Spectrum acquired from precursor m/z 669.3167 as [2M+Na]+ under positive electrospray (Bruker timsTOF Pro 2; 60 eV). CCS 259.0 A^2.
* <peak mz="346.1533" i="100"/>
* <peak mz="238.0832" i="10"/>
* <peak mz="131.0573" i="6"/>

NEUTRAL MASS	323.1634
FORMULA	C19H21N3O2
PRECURSOR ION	C38H42N6NaO4+
FRAGMENTS	346.1533 C19H21N3NaO2+; 238.0832 C13H13NNaO2+; 131.0573 C6H8N2Na+
SMILES	CC(=O)N1CCc2ccccc2C1CC(=O)NCc1ccccn1
